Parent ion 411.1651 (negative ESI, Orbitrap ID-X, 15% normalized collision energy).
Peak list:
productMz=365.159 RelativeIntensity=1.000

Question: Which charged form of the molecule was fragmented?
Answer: [M+HCOO]-
Question: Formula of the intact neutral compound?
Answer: C18H21F3N4O
Question: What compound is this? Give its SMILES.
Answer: Cn1nccc1C1CCCN(CC(=O)Nc2cccc(C(F)(F)F)c2)C1
